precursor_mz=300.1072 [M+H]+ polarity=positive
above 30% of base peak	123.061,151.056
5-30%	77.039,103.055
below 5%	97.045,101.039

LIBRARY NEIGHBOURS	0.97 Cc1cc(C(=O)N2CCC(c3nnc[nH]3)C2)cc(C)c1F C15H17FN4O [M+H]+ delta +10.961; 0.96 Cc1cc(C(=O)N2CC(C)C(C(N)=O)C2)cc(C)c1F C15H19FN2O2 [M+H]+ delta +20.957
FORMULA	C14H18FNO3S
SMILES	Cc1cc(F)cc(C)c1C(=O)NCC1CCCS1(=O)=O
NAME	N-[(1,1-dioxo-1lambda6-thiolan-2-yl)methyl]-4-fluoro-2,6-dimethylbenzamide
INSTRUMENT	Bruker timsTOF Pro 2
COLLISION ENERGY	20/40/60 eV combined
CCS	164.0
